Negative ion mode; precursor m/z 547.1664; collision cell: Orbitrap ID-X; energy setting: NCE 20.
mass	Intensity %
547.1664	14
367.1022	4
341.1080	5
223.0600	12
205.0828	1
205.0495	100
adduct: [M-H]-
candidate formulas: C23H32O15 (-0.8 ppm), C23H34FN2O8PS (-3.8 ppm), C23H31F6O6P (-4.7 ppm); 308 CHNOPSFCl formulas within 5 ppm
formula: C23H32O15
class: Hydroxycinnamic acids and derivatives
groups: ester; phenol; alcohol; methoxy; glycoside; benzene ring
smiles: COc1cc(C=CC(=O)OC2C(O)C(CO)OC2(CO)OC2OC(CO)C(O)C(O)C2O)cc(OC)c1O
name: Sibiricose A6
